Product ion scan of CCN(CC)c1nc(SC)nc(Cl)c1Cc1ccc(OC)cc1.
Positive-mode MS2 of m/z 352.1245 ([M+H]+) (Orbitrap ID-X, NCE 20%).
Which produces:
30-100%: 352.125 [C17H23ClN3OS+]
5-30%: 244.067 [C10H15ClN3S+]
